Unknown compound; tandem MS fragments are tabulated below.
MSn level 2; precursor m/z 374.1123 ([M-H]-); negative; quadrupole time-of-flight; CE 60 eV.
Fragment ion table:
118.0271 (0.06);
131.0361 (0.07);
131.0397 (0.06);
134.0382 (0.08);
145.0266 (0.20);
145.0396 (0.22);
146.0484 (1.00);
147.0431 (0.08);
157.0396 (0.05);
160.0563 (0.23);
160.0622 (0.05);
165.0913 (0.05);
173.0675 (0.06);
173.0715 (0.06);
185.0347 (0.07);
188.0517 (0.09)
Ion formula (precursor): C19H15F3N3O2-. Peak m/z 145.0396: C8H5N2O-. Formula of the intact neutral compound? C19H16F3N3O2. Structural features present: lactam, aniline nitrogen, benzene ring, trifluoromethyl. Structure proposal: O=C1Cc2cc(NC3CCN(c4ccccc4C(F)(F)F)C3=O)ccc2N1.
